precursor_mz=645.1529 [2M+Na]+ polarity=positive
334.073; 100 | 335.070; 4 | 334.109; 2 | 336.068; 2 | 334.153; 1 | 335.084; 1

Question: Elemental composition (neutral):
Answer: C14H17NO5S
Question: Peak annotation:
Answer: 334.073 C14H17NNaO5S+
Question: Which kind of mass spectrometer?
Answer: Bruker timsTOF Pro 2
Question: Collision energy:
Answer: stepped 20/40/60 eV
Question: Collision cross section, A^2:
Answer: 281.7
